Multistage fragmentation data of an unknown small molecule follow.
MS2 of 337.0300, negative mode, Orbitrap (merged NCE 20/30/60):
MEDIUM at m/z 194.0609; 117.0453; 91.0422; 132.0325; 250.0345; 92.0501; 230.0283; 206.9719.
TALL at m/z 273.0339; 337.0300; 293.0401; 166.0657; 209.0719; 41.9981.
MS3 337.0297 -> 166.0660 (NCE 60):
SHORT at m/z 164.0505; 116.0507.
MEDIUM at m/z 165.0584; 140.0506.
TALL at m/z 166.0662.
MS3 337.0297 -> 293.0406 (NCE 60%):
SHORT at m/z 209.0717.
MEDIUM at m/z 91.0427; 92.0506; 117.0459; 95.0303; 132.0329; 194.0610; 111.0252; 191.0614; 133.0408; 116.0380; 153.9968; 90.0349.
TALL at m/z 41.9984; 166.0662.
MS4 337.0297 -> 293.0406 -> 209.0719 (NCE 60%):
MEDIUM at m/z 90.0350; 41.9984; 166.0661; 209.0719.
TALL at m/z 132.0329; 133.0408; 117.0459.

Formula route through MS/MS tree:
C14H10FN2O5S- -(CO2)-> C13H10FN2O3S-
Q: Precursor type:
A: [M-H]-
Q: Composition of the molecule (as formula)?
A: C14H11FN2O5S
Q: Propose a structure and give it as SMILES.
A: NC(=O)c1ccccc1NS(=O)(=O)c1ccc(C(=O)O)cc1F
